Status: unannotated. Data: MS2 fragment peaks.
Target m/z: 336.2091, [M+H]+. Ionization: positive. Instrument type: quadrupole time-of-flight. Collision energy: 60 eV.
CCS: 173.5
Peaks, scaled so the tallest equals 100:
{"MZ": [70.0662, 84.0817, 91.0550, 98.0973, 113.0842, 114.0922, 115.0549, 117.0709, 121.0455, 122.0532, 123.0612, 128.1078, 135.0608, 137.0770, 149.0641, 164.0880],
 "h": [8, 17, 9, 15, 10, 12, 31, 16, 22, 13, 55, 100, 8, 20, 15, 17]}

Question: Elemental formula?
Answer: C18H26FN3O2
Question: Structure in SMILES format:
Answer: Cc1cc(F)ccc1C1C(=O)NCCN1CCN1CCOC(C)C1
Question: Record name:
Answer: 3-(4-fluoro-2-methylphenyl)-4-[2-(2-methylmorpholin-4-yl)ethyl]piperazin-2-one
